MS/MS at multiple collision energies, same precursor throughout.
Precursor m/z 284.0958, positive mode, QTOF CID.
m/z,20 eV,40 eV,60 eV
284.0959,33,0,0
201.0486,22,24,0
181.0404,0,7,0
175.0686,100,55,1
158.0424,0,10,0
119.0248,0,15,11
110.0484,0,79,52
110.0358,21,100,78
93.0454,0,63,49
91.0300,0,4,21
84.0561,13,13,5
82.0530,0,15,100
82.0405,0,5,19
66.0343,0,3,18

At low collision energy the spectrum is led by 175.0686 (C7H9F2N2O+); at high energy, 82.0530 (C4H6N2+) takes over.
The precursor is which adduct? [M+H]+. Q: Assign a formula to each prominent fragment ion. 201.0486 C8H7F2N2O2+, 175.0686 C7H9F2N2O+, 158.0424 C7H6F2NO+, 84.0561 C3H6N3+, 82.0530 C4H6N2+, 82.0405 C3H4N3+, 66.0343 C4H4N+. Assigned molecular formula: C11H11F2N5O2. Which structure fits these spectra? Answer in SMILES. O=C(Nc1cn[nH]c1)Nc1cccc(OCC(F)F)n1. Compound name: 1-[6-(2,2-difluoroethoxy)pyridin-2-yl]-3-(1H-pyrazol-4-yl)urea.
